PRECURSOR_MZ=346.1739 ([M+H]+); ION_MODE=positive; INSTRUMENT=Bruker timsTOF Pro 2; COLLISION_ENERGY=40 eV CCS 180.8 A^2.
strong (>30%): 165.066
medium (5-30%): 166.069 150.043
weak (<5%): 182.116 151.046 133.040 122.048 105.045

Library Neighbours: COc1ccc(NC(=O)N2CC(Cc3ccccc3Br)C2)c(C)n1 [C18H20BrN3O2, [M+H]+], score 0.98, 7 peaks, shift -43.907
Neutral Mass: 345.1664
Candidate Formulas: C16H22F3N3O2 (+0.6 ppm), C10H24FN5O7 (+1.9 ppm), C15H28N3O2PS (+7.6 ppm), C18H29ClFNS (-7.8 ppm), C14H30ClFNO3P (+8.8 ppm); 46 CHNOPSFCl formulas within 10 ppm
Formula: C16H22F3N3O2
Smiles: COc1ccc(NC(=O)N2CCC(C(F)(F)F)C(C)(C)C2)c(C)n1
